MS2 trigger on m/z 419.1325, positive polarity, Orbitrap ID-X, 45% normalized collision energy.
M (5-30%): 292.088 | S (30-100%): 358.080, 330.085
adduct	[M+H]+
formula	C20H17F3N4O3
smiles	O=C(NCCO)c1cccc(-c2cc(Nc3ccc(OC(F)(F)F)cc3)ncn2)c1
name	GNF-5
